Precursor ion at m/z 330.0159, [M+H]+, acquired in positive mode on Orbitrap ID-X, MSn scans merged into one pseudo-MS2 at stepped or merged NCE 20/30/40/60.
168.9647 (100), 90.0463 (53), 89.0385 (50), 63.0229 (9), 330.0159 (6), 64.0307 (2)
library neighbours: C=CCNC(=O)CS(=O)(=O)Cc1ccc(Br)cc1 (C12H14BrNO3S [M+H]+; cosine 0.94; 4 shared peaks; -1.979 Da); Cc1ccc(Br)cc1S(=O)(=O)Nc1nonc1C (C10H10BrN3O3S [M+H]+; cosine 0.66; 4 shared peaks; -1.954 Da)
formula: C13H16BrNO2S
smiles: O=C(CSCc1ccc(Br)cc1)N1CCOCC1
name: 4-bromobenzyl 2-(4-morpholinyl)-2-oxoethyl sulfide
